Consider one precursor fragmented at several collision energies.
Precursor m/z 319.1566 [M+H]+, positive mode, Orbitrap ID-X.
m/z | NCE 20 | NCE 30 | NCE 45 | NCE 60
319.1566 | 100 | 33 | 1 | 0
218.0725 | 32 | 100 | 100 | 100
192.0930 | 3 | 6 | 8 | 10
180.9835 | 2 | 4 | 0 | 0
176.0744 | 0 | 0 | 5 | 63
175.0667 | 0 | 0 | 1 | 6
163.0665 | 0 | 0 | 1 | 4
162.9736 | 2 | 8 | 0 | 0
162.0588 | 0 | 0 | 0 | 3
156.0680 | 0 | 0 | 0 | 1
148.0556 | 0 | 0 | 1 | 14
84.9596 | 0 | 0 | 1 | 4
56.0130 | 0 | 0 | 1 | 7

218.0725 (C11H9FN3O+) becomes the base peak at high energy, while 319.1566 (C16H20FN4O2+) holds that role at low energy.
Elemental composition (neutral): C16H19FN4O2. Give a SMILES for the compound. CC1(NC(=O)NCc2ccc(-n3ccnc3)c(F)c2)CCOC1.
